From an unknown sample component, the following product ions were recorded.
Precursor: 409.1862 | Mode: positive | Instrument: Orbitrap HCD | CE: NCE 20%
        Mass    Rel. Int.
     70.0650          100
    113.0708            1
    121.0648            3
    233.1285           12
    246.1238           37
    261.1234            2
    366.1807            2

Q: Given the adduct [M+H]+, what is the neutral mass? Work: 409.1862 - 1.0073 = 408.1789 Da.
63 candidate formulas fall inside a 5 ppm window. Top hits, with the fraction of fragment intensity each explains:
C17H25ClN8O2 +0.1 ppm, 100%
C16H25N8O3P +0.5 ppm, 100%
C12H22F2N10O4 -1.1 ppm, 100%
C22H24N4O4 -2.0 ppm, 100%
Equal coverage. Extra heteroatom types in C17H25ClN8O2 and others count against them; C22H24N4O4 stands (-2.0 ppm, RDBE 13).
Annotated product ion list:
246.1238 C13H16N3O2+, loss of C9H9NO2
233.1285 C13H17N2O2+, loss of C9H8N2O2
121.0648 C8H9O+, loss of C14H16N4O3
70.0650 C4H8N+, loss of C18H17N3O4; pyrrolinium (proline/pyrrolidine immonium)
Product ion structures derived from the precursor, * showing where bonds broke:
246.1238 *N1CCCC1c1nc(-c2ccc(OC)cc2)no1
233.1285 *C1CCCN1C(=O)NCc1cccc(OC)c1
121.0648 *Cc1cccc(OC)c1
70.0650 *C1CCCN1*
Everything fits 2-[3-(4-METHOXYPHENYL)-1,2,4-OXADIAZOL-5-YL]-N-[(3-METHOXYPHENYL)METHYL]PYRROLIDINE-1-CARBOXAMIDE, C22H24N4O4, SMILES c1(C2CCCN2C(=O)NCc2cccc(OC)c2)nc(-c2ccc(OC)cc2)no1.
